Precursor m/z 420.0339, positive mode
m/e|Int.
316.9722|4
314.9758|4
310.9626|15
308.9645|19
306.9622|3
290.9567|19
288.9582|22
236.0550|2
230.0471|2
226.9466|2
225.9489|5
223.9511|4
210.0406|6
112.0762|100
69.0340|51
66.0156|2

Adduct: [M+H]+
Formula: C16H14BrF4N3O
Smiles: O=C(NCCNc1cc(C(F)(F)F)nc2c(F)cc(Br)cc12)C1CC1
Name: N-(2-{[6-bromo-8-fluoro-2-(trifluoromethyl)quinolin-4-yl]amino}ethyl)cyclopropanecarboxamide
Instrument: Bruker timsTOF Pro 2
Collision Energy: 60 eV
Ccs: 180.9
